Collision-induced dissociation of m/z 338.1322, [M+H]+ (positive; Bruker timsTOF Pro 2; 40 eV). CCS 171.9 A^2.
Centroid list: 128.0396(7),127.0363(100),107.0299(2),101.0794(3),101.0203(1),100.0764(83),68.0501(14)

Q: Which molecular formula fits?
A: C16H17F2N3O3
Q: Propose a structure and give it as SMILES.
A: COC1CC(c2nc(C)no2)N(C(=O)Cc2ccc(F)cc2F)C1
Q: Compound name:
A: 2-(2,4-difluorophenyl)-1-[(2R,4R)-4-methoxy-2-(3-methyl-1,2,4-oxadiazol-5-yl)pyrrolidin-1-yl]ethan-1-one
